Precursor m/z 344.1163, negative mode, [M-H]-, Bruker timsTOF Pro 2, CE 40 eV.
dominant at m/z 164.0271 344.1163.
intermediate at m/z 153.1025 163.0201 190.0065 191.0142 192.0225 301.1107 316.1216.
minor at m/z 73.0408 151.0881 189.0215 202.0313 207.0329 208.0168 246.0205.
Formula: C18H20ClN3O2. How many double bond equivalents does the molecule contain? 10. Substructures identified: amide, lactam, benzene ring, indole, piperazine, aryl chloride. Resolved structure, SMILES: Cc1[nH]c2ccc(Cl)cc2c1C(=O)N1CC(=O)NC2CCCCC21.
